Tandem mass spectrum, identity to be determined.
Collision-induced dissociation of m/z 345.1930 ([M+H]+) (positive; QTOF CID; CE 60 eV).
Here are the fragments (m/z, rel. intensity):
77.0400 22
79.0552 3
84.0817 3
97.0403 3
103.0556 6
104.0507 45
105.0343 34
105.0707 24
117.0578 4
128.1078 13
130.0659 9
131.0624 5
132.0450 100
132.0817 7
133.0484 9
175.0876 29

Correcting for [M+H]+, the parent compound comes out at 345.1930 - 1.0073 = 344.1857 Da.
With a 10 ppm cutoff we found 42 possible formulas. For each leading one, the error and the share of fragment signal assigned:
C18H24N4O3 +2.6 ppm, 100%
C12H25N8O2P +5.6 ppm, 100%
C11H21FN10O2 +7.0 ppm, 100%
C23H24N2O -9.1 ppm, 97%
Tie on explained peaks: C18H24N4O3 vs C12H25N8O2P. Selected C18H24N4O3 at +2.6 ppm, RDBE 9.
Proposed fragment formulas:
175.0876 C10H11N2O+, loss of C8H14N2O2
132.0817 C9H10N+, loss of C9H15N3O3
130.0659 C9H8N+, loss of C9H17N3O3
128.1078 C7H14NO+, loss of C11H11N3O2
77.0400 C6H5+, loss of C12H20N4O3; phenyl
Give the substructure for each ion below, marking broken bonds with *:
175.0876 *Nc1c(C)noc1-c1ccccc1
128.1078 *CCN1CCC(O)CC1
77.0400 *c1ccccc1
Identification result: 1-[2-(4-hydroxypiperidin-1-yl)ethyl]-3-(3-methyl-5-phenyl-1,2-oxazol-4-yl)urea (C18H24N4O3) with SMILES Cc1noc(-c2ccccc2)c1NC(=O)NCCN1CCC(O)CC1.
